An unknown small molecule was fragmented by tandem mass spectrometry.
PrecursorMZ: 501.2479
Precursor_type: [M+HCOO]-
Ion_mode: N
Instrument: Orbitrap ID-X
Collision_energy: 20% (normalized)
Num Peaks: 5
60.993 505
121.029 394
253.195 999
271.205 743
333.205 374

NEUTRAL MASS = 456.2512
PRECURSOR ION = C28H37O8-
FRAGMENTS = 271.205 C19H27O-; 253.195 C19H25-; 121.029 C7H5O2-
FORMULA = C27H36O6
RDBE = 10
CLASS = Lipids and lipid-like molecules > Prenol lipids > Diterpenoids
NP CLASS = Terpenoids / Diterpenoids / Labdane diterpenoids
GROUPS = carboxylic acid; ester; alcohol; benzene ring
SMILES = C=C1C(O)C(OC(=O)c2ccccc2)C2C(C)(C(=O)O)CCCC2(C)C1CCC(C)=CCO
